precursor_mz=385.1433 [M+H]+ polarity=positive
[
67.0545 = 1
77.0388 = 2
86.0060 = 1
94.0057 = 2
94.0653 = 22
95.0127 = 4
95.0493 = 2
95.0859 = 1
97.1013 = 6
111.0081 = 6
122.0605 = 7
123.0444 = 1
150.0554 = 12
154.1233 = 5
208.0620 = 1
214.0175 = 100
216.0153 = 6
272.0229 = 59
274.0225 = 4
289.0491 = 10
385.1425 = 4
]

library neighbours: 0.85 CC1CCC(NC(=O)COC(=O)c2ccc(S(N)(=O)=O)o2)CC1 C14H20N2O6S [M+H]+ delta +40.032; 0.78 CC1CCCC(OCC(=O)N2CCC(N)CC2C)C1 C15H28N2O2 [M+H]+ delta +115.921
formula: C17H24N2O6S
precursor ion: C17H25N2O6S+
fragments: 289.0491 C10H13N2O6S+; 272.0229 C10H10NO6S+; 214.0175 C8H8NO4S+; 150.0554 C8H8NO2+; 94.0653 C6H8N+
smiles: O=C(COC(=O)c1ccc(S(=O)(=O)NC2CC2)o1)NC1CCCCCC1
instrument: Bruker timsTOF Pro 2
collision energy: 20/40/60 eV combined
ccs: 200.4
